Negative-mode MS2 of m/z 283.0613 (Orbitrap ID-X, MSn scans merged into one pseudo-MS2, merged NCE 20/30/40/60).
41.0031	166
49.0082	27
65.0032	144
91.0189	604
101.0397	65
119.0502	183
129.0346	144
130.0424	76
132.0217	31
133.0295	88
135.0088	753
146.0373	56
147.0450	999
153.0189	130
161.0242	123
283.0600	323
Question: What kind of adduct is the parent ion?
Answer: [M-H]-
Question: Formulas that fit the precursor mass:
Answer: C7H14FN4O5P (0.0 ppm), C16H12O5 (+0.4 ppm), C9H15ClF2N4S (+4.1 ppm), C17H8N4O (-4.3 ppm); 21 CHNOPSFCl formulas within 5 ppm
Question: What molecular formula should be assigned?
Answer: C16H12O5
Question: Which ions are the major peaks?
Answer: 147.0450 C9H7O2-, 135.0088 C7H3O3-, 91.0189 C6H3O-
Question: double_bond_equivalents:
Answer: 11
Question: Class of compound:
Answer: Phenylpropanoids and polyketides / Homoisoflavonoids
Question: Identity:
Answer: Sappanone a
Question: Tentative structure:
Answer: O=C1C(=Cc2ccc(O)c(O)c2)COc2cc(O)ccc21
